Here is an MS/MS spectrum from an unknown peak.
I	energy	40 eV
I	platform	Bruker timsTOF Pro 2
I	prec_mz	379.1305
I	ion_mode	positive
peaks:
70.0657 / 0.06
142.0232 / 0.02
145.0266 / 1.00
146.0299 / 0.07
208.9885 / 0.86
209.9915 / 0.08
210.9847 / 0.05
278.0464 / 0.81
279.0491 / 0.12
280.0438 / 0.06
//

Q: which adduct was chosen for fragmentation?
[M+H]+
Neutral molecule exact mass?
378.1225
Note: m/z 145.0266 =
C7H4F3+
Which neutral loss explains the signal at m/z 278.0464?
C5H11NO
Anything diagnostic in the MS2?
70.0657 = pyrrolinium (proline/pyrrolidine immonium)
Molecular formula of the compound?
C16H21F3N2O3S
Hydrogen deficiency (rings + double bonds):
6
Which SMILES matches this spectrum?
CCC(C)NC(=O)C1CCCN1S(=O)(=O)c1ccccc1C(F)(F)F
